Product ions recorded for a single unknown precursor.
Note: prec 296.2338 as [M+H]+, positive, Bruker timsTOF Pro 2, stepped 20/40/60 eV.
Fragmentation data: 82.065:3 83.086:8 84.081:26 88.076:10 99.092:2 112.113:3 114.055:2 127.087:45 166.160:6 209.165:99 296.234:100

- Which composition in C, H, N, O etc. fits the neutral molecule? C16H29N3O2
- Can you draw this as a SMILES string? O=C(NCC1CCCN1C1CCCCC1)N1CC(CO)C1
- Which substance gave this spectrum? N-[(1-cyclohexylpyrrolidin-2-yl)methyl]-3-(hydroxymethyl)azetidine-1-carboxamide
